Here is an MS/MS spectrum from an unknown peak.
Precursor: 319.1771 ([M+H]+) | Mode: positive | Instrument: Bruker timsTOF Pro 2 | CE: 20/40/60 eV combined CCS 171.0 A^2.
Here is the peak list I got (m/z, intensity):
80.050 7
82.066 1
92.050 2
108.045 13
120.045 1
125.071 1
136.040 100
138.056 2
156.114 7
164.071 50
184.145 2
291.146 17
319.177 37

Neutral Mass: 318.1692
Precursor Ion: C16H23N4O3+
Fragments: 291.146 C14H19N4O3+; 164.071 C9H10NO2+; 156.114 C7H14N3O+; 136.040 C7H6NO2+; 108.045 C6H6NO+; 80.050 C5H6N+
Neutral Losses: C2H4 (ethylene) to 291.146
Formula: C16H22N4O3
Rdbe: 8
Groups: amide; urea; pyridine; piperidine
Name: (3aR,7aS)-5-(2-ethoxy-6-methylpyridine-3-carbonyl)-1-methyl-octahydro-1H-imidazo[4,5-c]pyridin-2-one
Smiles: CCOc1nc(C)ccc1C(=O)N1CCC2C(C1)NC(=O)N2C
